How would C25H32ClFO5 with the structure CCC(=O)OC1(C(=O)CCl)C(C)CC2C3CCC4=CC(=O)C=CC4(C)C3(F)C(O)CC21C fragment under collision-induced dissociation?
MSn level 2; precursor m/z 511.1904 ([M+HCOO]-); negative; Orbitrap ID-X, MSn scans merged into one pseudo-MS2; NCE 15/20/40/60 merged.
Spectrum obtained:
[44.998 | 40 = CHO2-; 73.029 | 3 = C3H5O2-; 121.066 | 3 = C8H9O-; 429.207 | 47 = C25H30FO5-; 445.177 | 11 = C25H30ClO5-; 465.183 | 52 = C25H31ClFO5-; 511.189 | 100]
